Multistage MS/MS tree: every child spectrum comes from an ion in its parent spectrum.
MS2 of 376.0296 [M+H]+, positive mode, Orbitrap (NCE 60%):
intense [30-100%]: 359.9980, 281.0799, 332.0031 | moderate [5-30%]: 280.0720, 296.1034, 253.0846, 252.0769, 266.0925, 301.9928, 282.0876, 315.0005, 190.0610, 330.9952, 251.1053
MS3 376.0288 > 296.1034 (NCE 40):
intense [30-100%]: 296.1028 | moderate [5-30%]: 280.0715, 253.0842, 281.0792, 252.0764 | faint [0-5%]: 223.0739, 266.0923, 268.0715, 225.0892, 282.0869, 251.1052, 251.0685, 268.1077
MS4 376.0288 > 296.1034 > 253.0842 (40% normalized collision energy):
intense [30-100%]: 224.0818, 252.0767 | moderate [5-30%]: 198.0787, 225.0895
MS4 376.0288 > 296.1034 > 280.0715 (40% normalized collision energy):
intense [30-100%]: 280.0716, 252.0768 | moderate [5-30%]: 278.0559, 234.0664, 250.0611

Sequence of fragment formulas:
C16H15BrN3O3+ -(BrH)-> C16H14N3O3+ -(C2H3O)-> C14H11N3O2+
C16H15BrN3O3+ -(BrH)-> C16H14N3O3+ -(CH4)-> C15H10N3O3+
- what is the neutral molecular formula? C16H14BrN3O3
- Assign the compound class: Diazanaphthalenes / Benzodiazines
- Structure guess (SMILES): COc1cc2ncnc(Nc3ccc(O)c(Br)c3)c2cc1OC
- Identify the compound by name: WHI-P154
